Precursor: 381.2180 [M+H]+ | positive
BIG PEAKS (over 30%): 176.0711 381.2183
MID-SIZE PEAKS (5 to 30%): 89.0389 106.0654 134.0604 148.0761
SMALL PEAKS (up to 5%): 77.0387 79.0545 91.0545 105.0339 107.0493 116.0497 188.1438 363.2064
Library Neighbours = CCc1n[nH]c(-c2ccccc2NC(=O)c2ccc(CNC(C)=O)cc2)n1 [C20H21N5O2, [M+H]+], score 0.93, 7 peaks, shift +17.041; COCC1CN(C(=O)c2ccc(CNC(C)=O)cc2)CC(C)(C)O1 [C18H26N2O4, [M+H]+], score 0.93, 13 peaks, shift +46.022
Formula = C23H28N2O3
Precursor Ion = C23H29N2O3+
Diagnostic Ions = 105.0339 = benzoyl, 91.0545 = benzyl/tropylium, 77.0387 = phenyl
Groups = amide; alcohol; benzene ring; piperidine
Smiles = CC(=O)NCc1ccc(C(=O)N2CCCC(CO)(Cc3ccccc3)C2)cc1
Instrument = Bruker timsTOF Pro 2
Collision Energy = 20/40/60 eV combined
Ccs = 198.8
